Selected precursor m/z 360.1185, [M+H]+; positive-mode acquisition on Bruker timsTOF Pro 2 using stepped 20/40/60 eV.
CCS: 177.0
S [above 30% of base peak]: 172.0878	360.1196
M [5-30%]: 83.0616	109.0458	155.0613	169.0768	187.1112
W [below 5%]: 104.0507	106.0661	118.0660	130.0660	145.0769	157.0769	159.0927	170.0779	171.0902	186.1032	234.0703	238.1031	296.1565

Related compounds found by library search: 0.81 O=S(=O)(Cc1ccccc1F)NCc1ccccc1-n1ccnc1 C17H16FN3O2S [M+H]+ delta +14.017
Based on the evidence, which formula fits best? C18H18FN3O2S
Can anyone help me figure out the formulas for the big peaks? 109.0458 C7H6F+, 83.0616 C4H7N2+
Can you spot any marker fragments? 109.0458 = fluorobenzyl
Suggested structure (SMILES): Cc1nccn1-c1ccccc1CNS(=O)(=O)Cc1ccccc1F
